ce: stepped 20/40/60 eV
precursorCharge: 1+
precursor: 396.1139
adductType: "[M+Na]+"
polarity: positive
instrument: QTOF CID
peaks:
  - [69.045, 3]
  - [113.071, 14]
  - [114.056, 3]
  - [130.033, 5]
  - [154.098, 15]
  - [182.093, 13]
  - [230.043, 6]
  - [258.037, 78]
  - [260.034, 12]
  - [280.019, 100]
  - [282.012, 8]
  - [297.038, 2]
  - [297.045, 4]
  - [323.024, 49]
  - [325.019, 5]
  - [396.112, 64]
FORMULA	C14H23N5O3S2
SMILES	CC(Sc1nnc(N2CCOCC2)s1)C(=O)NC(=O)NC(C)(C)C
